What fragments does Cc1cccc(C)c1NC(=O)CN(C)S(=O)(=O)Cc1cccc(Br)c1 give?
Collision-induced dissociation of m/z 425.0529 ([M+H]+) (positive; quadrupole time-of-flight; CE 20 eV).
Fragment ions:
strong (>30%): 212.0074 361.0914 239.0849 [C11H15N2O2S+] 168.9650 [C7H6Br+] 191.1184 [C11H15N2O+]
medium (5-30%): 290.0540 177.1014 [C10H13N2O+]
